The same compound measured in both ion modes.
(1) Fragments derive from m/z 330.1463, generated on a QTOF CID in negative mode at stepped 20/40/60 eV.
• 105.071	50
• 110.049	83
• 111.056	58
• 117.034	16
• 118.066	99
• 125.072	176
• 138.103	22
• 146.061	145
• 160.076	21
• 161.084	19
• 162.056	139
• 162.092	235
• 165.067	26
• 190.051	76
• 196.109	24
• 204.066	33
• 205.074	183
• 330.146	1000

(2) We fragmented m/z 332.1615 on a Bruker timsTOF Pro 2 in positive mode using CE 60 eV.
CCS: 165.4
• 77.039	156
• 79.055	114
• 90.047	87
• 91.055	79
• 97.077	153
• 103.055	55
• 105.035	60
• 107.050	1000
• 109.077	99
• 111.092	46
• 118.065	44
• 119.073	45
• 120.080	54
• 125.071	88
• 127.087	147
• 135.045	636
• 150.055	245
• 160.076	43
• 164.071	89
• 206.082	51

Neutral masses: 331.1536 from 330.1463 as [M-H]-, 331.1542 from 332.1615 as [M+H]+.
Provide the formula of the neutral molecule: C17H21N3O4. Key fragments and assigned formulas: from the [M-H]- precursor, 205.074 C11H11NO3-, 162.092 C10H12NO-, 162.056 C9H8NO2-, 146.061 C9H8NO-, 125.072 C6H9N2O-. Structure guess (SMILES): Cc1nn(C)c(C)c1OCC(=O)N(C)Cc1ccc(C(=O)O)cc1.
